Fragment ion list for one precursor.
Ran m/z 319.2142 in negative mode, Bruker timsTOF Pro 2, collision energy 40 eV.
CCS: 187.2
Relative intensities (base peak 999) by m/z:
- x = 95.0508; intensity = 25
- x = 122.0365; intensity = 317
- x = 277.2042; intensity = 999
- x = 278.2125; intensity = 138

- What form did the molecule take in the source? [M-H]-
- Based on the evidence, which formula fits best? C17H28N4O2
- Annotation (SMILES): CC(=O)N1CCCCC1C(=O)Nc1cnn(CCC(C)C)c1C
